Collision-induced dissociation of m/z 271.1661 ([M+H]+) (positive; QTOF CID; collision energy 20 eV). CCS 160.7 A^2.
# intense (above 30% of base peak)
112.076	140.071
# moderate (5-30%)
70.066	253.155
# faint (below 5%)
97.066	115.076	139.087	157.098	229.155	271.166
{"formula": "C13H22N2O4", "groups": "carboxylic acid, amide, pyrrolidine", "smiles": "CC(=O)N1CCCC1C(=O)NC(C)(C)CCC(=O)O"}
